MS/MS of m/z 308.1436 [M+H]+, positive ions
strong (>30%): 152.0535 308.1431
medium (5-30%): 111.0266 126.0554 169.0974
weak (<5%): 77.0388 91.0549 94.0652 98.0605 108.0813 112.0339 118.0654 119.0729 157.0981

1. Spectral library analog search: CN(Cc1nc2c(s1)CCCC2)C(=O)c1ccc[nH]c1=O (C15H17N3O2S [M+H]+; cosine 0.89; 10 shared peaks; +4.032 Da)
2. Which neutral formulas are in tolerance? C8H21N9S2 (+0.6 ppm), C13H15F2N7 (+2.0 ppm), C15H21N3O2S (+2.9 ppm), C7H17F4N7O2 (-5.4 ppm); 31 CHNOPSFCl formulas within 10 ppm
3. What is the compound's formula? C15H21N3O2S
4. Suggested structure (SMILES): CN(CCN1C(=O)CCC1=O)Cc1nc2c(s1)CCCC2
5. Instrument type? Bruker timsTOF Pro 2
6. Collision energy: stepped 20/40/60 eV
7. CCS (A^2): 168.6
